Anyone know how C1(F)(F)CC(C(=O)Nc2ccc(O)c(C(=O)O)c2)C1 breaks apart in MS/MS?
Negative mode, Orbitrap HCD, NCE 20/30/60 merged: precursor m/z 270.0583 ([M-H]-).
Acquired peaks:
41.998	86
78.034	29
107.037	497
108.045	27
117.034	21
118.029	26
134.024	22
143.050	110
147.032	21
157.053	48
158.061	58
162.056	47
163.056	68
185.048	23
186.055	222
206.062	89
226.068	999
270.058	869
